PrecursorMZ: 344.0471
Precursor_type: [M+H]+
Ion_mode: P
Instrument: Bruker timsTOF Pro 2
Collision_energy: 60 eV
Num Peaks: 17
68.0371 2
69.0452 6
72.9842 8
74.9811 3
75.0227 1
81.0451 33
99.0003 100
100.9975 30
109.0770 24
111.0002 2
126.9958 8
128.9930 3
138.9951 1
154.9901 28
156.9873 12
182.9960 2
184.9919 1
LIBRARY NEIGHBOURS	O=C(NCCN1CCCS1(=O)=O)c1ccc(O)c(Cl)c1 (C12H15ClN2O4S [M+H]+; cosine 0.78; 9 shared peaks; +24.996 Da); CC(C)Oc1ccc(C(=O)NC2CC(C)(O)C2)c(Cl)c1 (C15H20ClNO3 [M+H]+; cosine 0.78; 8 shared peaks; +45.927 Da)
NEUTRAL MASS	343.0394
FORMULA	C13H14ClN3O4S
PRECURSOR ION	C13H15ClN3O4S+
FRAGMENTS	154.9901 C7H4ClO2+; 109.0770 C6H9N2+; 81.0451 C4H5N2+
GROUPS	carboxylic acid; sulfonamide; benzene ring; pyrazole; aryl chloride
SMILES	O=C(O)c1cc(Cl)cc(S(=O)(=O)NCCCn2cccn2)c1
